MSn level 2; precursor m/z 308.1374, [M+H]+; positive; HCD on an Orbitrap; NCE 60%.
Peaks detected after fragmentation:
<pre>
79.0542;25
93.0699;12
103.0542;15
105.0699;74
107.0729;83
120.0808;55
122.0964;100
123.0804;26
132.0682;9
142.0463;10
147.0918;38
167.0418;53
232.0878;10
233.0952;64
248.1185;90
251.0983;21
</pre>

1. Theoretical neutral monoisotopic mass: 307.1296
2. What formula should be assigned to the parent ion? C16H17F3N3+
3. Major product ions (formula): 248.1185 C16H14N3+, 122.0964 C8H12N+, 107.0729 C7H9N+
4. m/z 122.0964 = C8H12N+
5. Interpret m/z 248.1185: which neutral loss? F3H3
6. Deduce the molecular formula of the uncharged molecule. C16H16F3N3
7. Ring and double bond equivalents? 9
8. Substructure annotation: aniline nitrogen, guanidine, benzene ring, trifluoromethyl
9. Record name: 1A-116
10. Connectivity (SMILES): c1cccc(C(F)(F)F)c1N=C(N)Nc1cc(C)cc(C)c1
